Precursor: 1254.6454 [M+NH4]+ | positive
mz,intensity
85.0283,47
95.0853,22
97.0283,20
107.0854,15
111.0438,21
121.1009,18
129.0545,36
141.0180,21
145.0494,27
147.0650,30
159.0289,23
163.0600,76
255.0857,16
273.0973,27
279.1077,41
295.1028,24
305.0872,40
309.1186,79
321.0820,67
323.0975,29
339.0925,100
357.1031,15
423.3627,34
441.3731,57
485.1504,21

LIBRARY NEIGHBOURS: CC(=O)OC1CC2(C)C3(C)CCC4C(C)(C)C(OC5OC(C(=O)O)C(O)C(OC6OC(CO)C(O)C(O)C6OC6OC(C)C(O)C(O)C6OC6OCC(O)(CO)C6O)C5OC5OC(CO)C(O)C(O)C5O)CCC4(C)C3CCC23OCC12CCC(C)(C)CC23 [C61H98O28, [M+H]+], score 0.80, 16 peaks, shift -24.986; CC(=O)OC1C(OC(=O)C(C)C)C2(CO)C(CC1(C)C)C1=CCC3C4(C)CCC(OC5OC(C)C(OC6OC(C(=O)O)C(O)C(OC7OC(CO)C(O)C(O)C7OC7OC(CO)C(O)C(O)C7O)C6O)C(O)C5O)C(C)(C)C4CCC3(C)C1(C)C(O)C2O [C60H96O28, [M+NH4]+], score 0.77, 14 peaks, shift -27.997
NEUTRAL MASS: 1236.6139
FORMULA: C59H96O27
NP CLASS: Terpenoids / Triterpenoids / Oleanane triterpenoids
SMILES: CC1OC(OC2C(OC3C(O)C(C(=O)O)OC(OC4CCC5(C)C(CCC6(C)C5CCC57OCC8(CCC(C)(C)CC85)C(O)CC67C)C4(C)C)C3OC3OC(CO)C(OC4OCC(O)C(O)C4O)C(O)C3O)OC(CO)C(O)C2O)C(O)C(O)C1O
NAME: Primulic acid 2
REPORTED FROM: Primula veris
INSTRUMENT: Orbitrap ID-X, MSn scans merged into one pseudo-MS2
COLLISION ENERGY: merged NCE 15/20/40/60
